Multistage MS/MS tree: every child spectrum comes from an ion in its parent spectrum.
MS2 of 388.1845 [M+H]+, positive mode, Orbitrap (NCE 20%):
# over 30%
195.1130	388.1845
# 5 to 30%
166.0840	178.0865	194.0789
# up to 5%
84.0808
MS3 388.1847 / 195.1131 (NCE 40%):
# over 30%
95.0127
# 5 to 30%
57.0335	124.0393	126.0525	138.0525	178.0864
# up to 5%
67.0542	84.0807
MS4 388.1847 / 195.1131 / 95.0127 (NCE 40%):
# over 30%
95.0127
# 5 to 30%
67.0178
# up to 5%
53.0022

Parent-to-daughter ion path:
C18H25F3N3O3+, minus C8H10F3NO gives C10H15N2O2+, minus C5H12N2 gives C5H3O2+
Which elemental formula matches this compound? C18H24F3N3O3. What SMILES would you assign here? O=C(NC1CCN(C(=O)c2ccco2)CC1)C1CCCN(CC(F)(F)F)C1.
